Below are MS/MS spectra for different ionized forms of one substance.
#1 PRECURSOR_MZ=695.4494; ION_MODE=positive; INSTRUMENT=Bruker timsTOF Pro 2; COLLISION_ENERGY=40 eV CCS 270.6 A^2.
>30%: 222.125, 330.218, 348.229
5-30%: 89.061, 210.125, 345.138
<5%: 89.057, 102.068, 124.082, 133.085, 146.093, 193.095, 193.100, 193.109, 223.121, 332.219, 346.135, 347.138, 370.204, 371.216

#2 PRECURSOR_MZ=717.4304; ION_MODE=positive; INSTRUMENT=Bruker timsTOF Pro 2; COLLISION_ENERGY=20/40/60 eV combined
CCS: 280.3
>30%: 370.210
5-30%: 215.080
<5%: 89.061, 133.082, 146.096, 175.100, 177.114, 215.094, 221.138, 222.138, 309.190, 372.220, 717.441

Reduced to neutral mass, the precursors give 347.2211 from 695.4494 as [2M+H]+; 347.2206 from 717.4304 as [2M+Na]+.
FORMULA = C19H29N3O3
FRAGMENTS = from the [2M+H]+ precursor, 348.229 C19H30N3O3+, 330.218 C19H28N3O2+, 222.125 C11H16N3O2+, 210.125 C10H16N3O2+
SMILES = C(C)(C)(C)c1nc(C)c(C(=O)N2CCC3(O)CCCCC3C2)c(=O)[nH]1
